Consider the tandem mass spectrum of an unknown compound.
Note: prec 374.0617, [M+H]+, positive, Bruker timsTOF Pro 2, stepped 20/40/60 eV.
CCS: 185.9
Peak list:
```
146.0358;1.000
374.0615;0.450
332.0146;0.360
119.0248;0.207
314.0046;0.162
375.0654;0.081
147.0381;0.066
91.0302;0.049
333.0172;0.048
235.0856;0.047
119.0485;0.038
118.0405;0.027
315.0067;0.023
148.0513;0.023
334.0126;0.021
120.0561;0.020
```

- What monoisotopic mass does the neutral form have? 373.0538
- What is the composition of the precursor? C16H17BrN5O+
- Base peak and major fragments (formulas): 332.0146 C13H11BrN5O+, 314.0046 C13H9BrN5+, 146.0358 C7H4N3O+
- Formula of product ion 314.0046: C13H9BrN5+
- Which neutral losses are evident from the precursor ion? C3H6 (propene) to 332.0146
- From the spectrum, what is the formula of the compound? C16H16BrN5O
- IHD? 11
- What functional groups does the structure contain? amide; aniline nitrogen; benzene ring; pyridine; aryl bromide
- Putative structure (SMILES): CC(C)Nc1ccc(Br)cc1NC(=O)c1ccc2nncn2c1
